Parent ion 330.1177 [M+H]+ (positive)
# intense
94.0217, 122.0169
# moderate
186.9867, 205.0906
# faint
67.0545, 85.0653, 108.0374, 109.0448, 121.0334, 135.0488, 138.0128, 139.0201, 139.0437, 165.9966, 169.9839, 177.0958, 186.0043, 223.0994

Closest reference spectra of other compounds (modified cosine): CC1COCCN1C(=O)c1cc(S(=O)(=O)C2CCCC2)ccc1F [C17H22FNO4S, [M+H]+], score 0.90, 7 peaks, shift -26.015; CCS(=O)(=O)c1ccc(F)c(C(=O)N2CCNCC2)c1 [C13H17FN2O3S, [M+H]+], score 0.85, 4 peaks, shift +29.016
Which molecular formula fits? C15H20FNO4S
Can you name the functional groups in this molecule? amide; sulfone; benzene ring; aryl fluoride
Enter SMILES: C1(NC(=O)c2cc(S(=O)(=O)C(C)C)ccc2F)CCCOC1
Instrument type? Bruker timsTOF Pro 2
Collision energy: 60 eV
CCS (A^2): 178.4
